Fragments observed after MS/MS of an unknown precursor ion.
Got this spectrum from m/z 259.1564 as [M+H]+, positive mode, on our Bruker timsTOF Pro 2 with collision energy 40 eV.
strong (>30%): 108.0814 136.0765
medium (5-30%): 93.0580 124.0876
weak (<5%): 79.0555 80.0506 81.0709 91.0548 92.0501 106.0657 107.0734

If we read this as [M+H]+, the neutral should be 259.1564 - 1.0073 = 258.1491 Da.
10 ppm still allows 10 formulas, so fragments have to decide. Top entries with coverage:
C11H19FN4O2 -0.3 ppm, 100%
C12H23N2O2P -2.3 ppm, 100%
C6H20ClFN8 +3.0 ppm, 89%
C14H18N4O +4.1 ppm, 100%
C11H22N4OS -8.9 ppm, 100%
Parsimony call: C14H18N4O (+4.1 ppm, RDBE 8) beats C11H19FN4O2, which covers the fragments equally but needs more heteroatom kinds.
Fragment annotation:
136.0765 C8H10NO+, loss of C6H9N3
124.0876 C6H10N3+, loss of C8H9NO
108.0814 C7H10N+, loss of C7H9N3O
93.0580 C6H7N+, loss of C8H12N3O
Match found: C14H18N4O / Cc1cc(C)c(CNc2ncc(C)c(C)n2)c(=O)[nH]1
